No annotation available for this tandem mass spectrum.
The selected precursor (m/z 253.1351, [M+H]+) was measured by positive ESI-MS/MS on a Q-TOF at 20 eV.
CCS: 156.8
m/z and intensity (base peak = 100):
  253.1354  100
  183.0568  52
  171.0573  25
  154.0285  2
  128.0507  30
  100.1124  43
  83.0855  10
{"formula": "C13H17FN2O2", "smiles": "CC(C)C(C)(O)CNc1nc2ccc(F)cc2o1"}
